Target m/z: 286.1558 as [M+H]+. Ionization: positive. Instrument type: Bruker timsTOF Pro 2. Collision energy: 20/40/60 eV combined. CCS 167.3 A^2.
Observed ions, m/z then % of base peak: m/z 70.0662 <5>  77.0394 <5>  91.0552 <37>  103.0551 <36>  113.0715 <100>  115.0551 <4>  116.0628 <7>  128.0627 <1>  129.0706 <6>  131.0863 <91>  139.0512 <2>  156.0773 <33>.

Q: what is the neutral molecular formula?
C16H19N3O2
What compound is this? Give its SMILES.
Cc1nc(NC(=O)NC2(c3ccccc3)CCC2)oc1C
